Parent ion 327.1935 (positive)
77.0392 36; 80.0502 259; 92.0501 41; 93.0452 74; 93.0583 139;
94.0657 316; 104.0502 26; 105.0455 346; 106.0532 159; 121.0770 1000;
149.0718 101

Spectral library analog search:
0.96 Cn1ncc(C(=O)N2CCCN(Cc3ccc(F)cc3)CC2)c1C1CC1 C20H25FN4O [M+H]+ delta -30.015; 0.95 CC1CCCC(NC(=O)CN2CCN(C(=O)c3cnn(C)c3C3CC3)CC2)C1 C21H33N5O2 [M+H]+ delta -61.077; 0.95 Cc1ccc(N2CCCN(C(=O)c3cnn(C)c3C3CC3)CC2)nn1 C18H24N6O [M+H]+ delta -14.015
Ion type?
[M+H]+
Chemical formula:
C17H22N6O
Exercise: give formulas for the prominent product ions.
149.0718 C8H9N2O+; 121.0770 C7H9N2+; 106.0532 C6H6N2+; 105.0455 C6H5N2+; 94.0657 C6H8N+; 93.0583 C6H7N+; 93.0452 C5H5N2+; 80.0502 C5H6N+
Unsaturation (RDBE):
10
Structure, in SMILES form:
C1CC1c1c(C(=O)N2CCCC(c3ccnc(N)n3)C2)cnn1C
Exam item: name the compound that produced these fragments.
4-[1-(5-cyclopropyl-1-methyl-1H-pyrazole-4-carbonyl)piperidin-3-yl]pyrimidin-2-amine
MS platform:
Bruker timsTOF Pro 2
Collision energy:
60 eV
Collision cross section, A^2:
174.2
